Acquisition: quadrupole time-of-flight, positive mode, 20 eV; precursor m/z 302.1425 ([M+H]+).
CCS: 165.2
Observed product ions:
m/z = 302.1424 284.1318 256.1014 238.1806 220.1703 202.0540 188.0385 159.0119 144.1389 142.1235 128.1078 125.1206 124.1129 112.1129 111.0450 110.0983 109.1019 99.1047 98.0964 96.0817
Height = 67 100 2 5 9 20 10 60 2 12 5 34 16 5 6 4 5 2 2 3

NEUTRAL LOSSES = H2O (water) to 284.1318
FORMULA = C14H23NO4S
GROUPS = alcohol; sulfonamide; furan
NAME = 2-{1-[(2,5-dimethylfuran-3-yl)sulfonyl]azepan-4-yl}ethan-1-ol
SMILES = Cc1cc(S(=O)(=O)N2CCCC(CCO)CC2)c(C)o1
